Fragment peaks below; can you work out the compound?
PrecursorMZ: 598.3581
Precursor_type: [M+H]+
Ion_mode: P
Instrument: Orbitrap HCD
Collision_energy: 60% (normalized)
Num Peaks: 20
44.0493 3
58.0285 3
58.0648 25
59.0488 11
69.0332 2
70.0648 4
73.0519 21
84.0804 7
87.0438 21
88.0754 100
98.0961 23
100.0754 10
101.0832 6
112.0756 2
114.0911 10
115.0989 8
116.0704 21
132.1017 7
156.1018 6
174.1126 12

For [M+H]+ the neutral molecule weighs 598.3581 - 1.0073 = 597.3508.
Neutral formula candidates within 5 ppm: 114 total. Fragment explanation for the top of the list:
C26H52ClN5O8 +0.6 ppm, 100%
C31H51NO10 -0.8 ppm, 100%
C27H47F4N5O5 -0.9 ppm, 100%
Tied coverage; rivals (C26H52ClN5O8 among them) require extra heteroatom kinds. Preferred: C31H51NO10, -0.8 ppm, RDBE 7.
Candidate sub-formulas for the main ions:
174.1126 C8H16NO3+, loss of C23H36O7
116.0704 C5H10NO2+, loss of C26H42O8
98.0961 C6H12N+, loss of C25H40O10
88.0754 C4H10NO+, loss of C27H42O9
87.0438 C4H7O2+, loss of C27H45NO8
73.0519 C3H7NO+, loss of C28H45O9
58.0648 C3H8N+, loss of C28H44O10
Q: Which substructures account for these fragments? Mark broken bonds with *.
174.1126 *C1OC(C)C(O)C(N(C)C)C1O
116.0704 *C(O)C(C(*)O)N(C)C
58.0648 *C(*)N(C)C
These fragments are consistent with Mycaminosyltylonolide, C31H51NO10 (CCC1OC(=O)CC(O)C(C)C(OC2OC(C)C(O)C(N(C)C)C2O)C(CC=O)CC(C)C(=O)C=CC(C)=CC1CO).
